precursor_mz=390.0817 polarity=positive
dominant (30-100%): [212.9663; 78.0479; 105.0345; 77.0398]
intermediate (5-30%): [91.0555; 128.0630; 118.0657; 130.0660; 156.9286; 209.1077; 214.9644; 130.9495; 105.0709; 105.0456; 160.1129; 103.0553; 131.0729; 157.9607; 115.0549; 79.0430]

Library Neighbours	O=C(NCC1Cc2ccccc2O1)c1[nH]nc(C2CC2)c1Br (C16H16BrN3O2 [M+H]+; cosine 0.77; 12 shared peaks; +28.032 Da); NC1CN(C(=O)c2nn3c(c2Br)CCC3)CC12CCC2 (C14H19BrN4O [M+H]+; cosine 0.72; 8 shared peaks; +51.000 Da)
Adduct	[M+H]+
Neutral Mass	389.0739
Formula	C18H20BrN3O2
Precursor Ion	C18H21BrN3O2+
Fragments	212.9663 C7H6BrN2O+, 105.0345 C7H5O+, 91.0555 C7H7+, 78.0479 C6H6+, 77.0398 C6H5+
Smiles	CC1CN(C(=O)c2[nH]nc(C3CC3)c2Br)CC(c2ccccc2)O1
Instrument	Bruker timsTOF Pro 2
Collision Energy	60 eV
Ccs	186.0
